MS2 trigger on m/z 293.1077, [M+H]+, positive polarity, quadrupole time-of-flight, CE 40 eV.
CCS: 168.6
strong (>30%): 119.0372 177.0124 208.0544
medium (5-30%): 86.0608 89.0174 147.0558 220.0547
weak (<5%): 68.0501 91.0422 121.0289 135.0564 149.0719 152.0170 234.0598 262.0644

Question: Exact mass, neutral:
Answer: 292.0994
Question: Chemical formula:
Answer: C13H16N4O2S
Question: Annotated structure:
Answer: CNC(=O)CCN(C)c1nnc(-c2ccc(O)cc2)s1
